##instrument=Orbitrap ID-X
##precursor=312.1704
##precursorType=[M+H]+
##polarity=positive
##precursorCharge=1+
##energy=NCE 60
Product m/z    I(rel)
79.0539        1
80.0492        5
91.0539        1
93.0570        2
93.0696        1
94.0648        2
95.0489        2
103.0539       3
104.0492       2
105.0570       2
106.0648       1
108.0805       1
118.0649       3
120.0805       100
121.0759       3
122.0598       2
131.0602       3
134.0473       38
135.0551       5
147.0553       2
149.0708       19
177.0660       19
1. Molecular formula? C18H21N3O2
2. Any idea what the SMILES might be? CN(CCCNc1cccc2c1NC(=O)CO2)c1ccccc1
